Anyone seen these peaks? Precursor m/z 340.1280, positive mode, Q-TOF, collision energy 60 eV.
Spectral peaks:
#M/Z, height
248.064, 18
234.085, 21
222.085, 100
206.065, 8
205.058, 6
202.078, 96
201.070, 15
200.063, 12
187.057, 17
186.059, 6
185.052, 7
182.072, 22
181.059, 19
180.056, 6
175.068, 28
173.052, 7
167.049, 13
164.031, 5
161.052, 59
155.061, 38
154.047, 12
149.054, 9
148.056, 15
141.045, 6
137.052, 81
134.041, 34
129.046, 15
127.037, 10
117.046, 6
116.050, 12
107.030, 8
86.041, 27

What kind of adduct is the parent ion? [M+H]+
What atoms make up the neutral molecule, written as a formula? C16H16F3N3O2
2D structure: Cc1cc(NC(=O)C2CCOC2)n(-c2ccccc2C(F)(F)F)n1
